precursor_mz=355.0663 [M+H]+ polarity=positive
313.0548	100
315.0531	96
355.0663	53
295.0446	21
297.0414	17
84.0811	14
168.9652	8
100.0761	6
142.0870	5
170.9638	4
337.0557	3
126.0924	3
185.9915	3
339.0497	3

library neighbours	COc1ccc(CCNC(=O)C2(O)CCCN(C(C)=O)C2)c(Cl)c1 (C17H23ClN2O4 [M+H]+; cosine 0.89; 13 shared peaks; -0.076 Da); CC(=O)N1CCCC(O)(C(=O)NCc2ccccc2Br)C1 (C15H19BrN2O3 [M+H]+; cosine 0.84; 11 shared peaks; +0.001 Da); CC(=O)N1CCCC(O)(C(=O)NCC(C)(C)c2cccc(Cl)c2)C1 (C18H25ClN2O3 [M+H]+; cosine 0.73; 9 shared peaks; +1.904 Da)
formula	C15H19BrN2O3
fragments	313.0548 C13H18BrN2O2+, 295.0446 C13H16BrN2O+, 84.0811 C5H10N+
diagnostic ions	84.0811 = tetrahydropyridinium (piperidine type)
groups	amide; alcohol; benzene ring; piperidine; aryl bromide
smiles	CC(=O)N1CCCC(O)(C(=O)NCc2cccc(Br)c2)C1
instrument	Bruker timsTOF Pro 2
collision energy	20 eV
ccs	173.0
